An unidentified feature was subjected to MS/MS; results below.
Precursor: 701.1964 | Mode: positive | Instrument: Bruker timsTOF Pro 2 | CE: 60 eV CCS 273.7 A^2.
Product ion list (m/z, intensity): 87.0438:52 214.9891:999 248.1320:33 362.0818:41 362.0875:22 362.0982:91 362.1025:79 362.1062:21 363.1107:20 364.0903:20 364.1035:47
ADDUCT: [2M+Na]+
FORMULA: C18H17N3O2S
SMILES: CSc1[nH]c(=O)c(C(=O)N2CCCc3cc(C)ccc32)cc1C#N
